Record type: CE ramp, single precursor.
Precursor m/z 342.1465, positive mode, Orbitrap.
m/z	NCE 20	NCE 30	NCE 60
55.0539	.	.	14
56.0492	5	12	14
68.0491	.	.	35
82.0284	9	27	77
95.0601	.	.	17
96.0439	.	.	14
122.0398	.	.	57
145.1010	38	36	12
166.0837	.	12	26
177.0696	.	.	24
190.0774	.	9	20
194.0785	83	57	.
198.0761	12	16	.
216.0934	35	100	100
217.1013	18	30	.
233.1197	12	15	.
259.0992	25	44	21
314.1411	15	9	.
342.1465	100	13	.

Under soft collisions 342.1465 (C16H17FN7O+) leads; under hard collisions 216.0934 (C12H11FN3+) leads.
Adduct	[M+H]+
Fragments	259.0992 C13H12FN4O+; 233.1197 C12H14FN4+; 216.0934 C12H11FN3+; 190.0774 C10H9FN3+; 96.0439 C5H6NO+; 82.0284 C4H4NO+; 68.0491 C4H6N+; 56.0492 C3H6N+
Formula	C16H16FN7O
Smiles	Cn1nncc1C(=O)NC1CCc2nnc(-c3ccc(F)cc3)n2C1
